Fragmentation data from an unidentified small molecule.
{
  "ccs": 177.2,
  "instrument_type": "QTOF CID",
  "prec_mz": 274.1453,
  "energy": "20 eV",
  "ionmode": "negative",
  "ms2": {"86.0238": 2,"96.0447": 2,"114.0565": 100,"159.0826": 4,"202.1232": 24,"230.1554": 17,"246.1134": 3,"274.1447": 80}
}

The [M-H]- assignment implies a neutral mass of 274.1453 + 1.0073 = 275.1526 Da.
The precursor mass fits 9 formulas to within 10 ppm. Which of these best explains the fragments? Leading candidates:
C16H21NO3 +1.6 ppm, 100%
C10H22N5O2P +5.3 ppm, 100%
C9H18FN7O2 +7.2 ppm, 100%
Tied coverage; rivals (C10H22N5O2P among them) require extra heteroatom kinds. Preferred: C16H21NO3, +1.6 ppm, RDBE 7.
Assigned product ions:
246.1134 C14H16NO3-, loss of ethylene (C2H4)
230.1554 C15H20NO-, loss of carbon dioxide (CO2)
202.1232 C13H16NO-, loss of C3H4O2
159.0826 C11H11O-, loss of C5H9NO2
114.0565 C5H8NO2-, loss of C11H12O
Suggested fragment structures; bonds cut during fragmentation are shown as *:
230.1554 *C1(NC(=O)CCc2ccc(C)cc2C)CCC1
159.0826 *C(=O)CCc1ccc(C)cc1C
114.0565 *NC1(C(=O)O)CCC1
Pretty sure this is Cc1ccc(CCC(=O)NC2(C(=O)O)CCC2)c(C)c1 - formula checks out as C16H21NO3.
